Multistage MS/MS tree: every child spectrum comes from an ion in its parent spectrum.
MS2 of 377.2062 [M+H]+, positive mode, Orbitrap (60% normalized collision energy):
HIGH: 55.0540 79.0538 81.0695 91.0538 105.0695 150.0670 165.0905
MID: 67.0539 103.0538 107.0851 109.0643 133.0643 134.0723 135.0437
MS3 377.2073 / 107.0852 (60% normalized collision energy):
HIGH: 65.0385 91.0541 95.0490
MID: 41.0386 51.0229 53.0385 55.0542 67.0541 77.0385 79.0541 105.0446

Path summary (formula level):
C20H29N2O5+, minus C12H18N2O5 gives C8H11+
Formula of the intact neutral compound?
C20H28N2O5
In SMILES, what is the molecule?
C12(COC(C)C1)CC(NC(=O)C(=O)NCCc1ccc(OC)c(OC)c1)C2
